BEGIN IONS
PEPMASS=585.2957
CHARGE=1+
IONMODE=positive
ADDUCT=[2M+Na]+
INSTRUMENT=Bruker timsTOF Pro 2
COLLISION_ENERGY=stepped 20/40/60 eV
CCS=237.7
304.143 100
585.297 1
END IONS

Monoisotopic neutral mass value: 281.1528
Assigned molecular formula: C17H19N3O
Major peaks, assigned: 304.143 C17H19N3NaO+
